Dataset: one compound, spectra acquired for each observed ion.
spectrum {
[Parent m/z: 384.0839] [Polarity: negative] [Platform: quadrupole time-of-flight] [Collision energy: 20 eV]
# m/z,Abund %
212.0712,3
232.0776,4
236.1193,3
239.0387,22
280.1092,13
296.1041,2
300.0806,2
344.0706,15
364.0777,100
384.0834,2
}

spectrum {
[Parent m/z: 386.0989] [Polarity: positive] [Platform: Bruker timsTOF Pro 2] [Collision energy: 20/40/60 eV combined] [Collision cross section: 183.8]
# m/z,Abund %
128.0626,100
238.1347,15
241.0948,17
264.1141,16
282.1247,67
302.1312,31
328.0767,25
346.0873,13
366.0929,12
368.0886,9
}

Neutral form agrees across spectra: 385.0912 from 384.0839 as [M-H]-; 385.0916 from 386.0989 as [M+H]+.
Q: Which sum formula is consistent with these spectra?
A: C16H17F2N3O4S
Q: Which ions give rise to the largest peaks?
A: from the [M+H]+ precursor, 368.0886 C16H16F2N3O3S+, 366.0929 C16H17FN3O4S+, 346.0873 C16H16N3O4S+
Q: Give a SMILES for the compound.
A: Cc1[nH]nc(C(F)F)c1NS(=O)(=O)c1cc(C(=O)O)cc2c1CCCC2
Q: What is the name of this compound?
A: 4-{[3-(difluoromethyl)-5-methyl-1H-pyrazol-4-yl]sulfamoyl}-5,6,7,8-tetrahydronaphthalene-2-carboxylic acid
